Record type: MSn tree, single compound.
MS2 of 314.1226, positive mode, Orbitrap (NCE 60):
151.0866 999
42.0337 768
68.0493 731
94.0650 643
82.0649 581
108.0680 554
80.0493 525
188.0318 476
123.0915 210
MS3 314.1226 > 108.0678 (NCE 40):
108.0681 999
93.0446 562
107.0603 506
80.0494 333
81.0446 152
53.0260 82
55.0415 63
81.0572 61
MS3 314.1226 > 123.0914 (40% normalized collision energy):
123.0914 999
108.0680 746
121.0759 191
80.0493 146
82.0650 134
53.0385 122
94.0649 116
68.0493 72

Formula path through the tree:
C13H15F3N5O+ -(C6H4F3N3O)-> C7H11N2+
Q: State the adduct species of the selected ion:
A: [M+H]+
Q: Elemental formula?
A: C13H14F3N5O
Q: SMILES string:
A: FC(F)(F)c1cccc(OC2CN(CCn3ccnn3)C2)n1
